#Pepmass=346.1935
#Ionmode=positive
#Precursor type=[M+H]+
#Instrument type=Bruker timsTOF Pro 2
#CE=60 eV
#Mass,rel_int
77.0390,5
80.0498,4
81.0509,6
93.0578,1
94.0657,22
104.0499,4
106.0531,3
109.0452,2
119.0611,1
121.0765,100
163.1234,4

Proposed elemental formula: C19H24FN3O2
Structural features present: amide, methoxy, benzene ring, pyrazole, aryl fluoride
Can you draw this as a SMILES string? COc1ccc(F)cc1CC(=O)NC1CCCc2cn(C(C)C)nc21
Exam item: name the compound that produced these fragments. 2-(5-fluoro-2-methoxyphenyl)-N-[2-(propan-2-yl)-4,5,6,7-tetrahydro-2H-indazol-7-yl]acetamide
